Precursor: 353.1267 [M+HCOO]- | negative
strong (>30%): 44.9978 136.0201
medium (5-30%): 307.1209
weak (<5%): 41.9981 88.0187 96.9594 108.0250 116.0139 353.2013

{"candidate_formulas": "C14H17FN4O3 (+0.1 ppm), C15H21N2O3P (-1.6 ppm), C11H21ClF4N2O (+2.1 ppm); 18 CHNOPSFCl formulas within 5 ppm", "formula": "C14H17FN4O3", "smiles": "NCC1CN(C(=O)NCc2noc3ccc(F)cc23)CCO1", "instrument": "Orbitrap ID-X", "collision_energy": "stepped or merged NCE 15/20/60"}
